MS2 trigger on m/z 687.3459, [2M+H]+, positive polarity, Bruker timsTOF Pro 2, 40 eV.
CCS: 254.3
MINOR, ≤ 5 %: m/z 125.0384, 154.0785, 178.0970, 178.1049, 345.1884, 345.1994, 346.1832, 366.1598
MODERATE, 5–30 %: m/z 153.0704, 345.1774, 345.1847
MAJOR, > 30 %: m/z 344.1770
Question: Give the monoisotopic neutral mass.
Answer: 343.1696
Question: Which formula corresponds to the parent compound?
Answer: C19H22FN3O2
Question: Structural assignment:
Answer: CCOc1ccc(CNC2CC(=O)N(C)C2c2cccnc2)cc1F
